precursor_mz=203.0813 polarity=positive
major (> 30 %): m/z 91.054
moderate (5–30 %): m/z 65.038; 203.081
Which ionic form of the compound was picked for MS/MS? [M+H-H2O]+. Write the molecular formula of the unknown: C11H12N2O3. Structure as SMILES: O=C(O)C1CC(=O)N(Cc2cccnc2)C1. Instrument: Orbitrap ID-X. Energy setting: stepped or merged NCE 15/20/60.
